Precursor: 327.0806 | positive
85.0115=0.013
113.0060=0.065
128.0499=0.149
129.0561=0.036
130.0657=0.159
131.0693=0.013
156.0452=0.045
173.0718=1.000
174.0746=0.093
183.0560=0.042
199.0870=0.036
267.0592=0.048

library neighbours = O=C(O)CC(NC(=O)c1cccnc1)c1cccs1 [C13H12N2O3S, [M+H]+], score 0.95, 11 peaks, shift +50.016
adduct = [M+H]+
candidate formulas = C9H16ClFN6O2S (+1.6 ppm), C17H14N2O3S (+2.5 ppm), C17H11FN2O4 (+9.3 ppm); 87 CHNOPSFCl formulas within 10 ppm
formula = C17H14N2O3S
precursor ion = C17H15N2O3S+
neutral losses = C2H4O2 (acetic acid) to 267.0592
smiles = O=C(O)CC(NC(=O)c1cncc2ccccc12)c1cccs1
instrument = Bruker timsTOF Pro 2
collision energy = 40 eV
ccs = 175.6
